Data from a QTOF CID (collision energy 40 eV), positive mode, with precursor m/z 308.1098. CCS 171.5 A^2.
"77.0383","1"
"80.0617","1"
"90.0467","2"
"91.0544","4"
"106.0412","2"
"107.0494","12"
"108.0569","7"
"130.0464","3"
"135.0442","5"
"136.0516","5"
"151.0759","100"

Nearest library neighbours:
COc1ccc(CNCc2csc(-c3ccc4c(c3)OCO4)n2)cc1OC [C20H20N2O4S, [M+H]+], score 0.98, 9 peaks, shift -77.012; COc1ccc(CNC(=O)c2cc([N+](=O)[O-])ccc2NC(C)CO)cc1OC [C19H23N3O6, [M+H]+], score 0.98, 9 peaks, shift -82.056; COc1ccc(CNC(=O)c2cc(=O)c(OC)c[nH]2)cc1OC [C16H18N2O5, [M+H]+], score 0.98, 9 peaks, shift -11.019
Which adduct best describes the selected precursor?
[M+H]+
What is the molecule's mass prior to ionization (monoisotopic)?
307.1020
Which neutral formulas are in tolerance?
C8H17ClF3N5O2 (+0.8 ppm), C10H21Cl2F2N3O (-1.5 ppm), C16H15F2NO3 (+1.7 ppm); 42 CHNOPSFCl formulas within 10 ppm
Give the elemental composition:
C16H15F2NO3
Degrees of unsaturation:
9
SMILES:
c1cc(OC)c(OC)cc1CC(=O)Nc1ccc(F)cc1F
